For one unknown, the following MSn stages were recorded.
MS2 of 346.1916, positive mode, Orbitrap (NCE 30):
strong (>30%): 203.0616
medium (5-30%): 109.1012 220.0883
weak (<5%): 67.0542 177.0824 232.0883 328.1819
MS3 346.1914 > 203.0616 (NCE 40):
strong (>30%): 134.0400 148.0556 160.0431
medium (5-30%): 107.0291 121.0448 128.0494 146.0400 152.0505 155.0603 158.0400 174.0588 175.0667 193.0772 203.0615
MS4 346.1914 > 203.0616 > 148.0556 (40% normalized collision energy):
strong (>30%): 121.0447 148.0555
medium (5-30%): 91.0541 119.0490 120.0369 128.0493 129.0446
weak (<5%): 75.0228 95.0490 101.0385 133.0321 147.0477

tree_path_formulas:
C19H25FN3O2+ -(C8H17NO)-> C11H8FN2O+ -(C2HNO)-> C9H7FN+
Adduct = [M+H]+
Formula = C19H24FN3O2
Smiles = Cn1cc(-c2ccc(F)c(C(=O)NCC3(C)CCCCC3O)c2)cn1
Name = 2-fluoro-N-[(2-hydroxy-1-methylcyclohexyl)methyl]-5-(1-methyl-1H-pyrazol-4-yl)benzamide
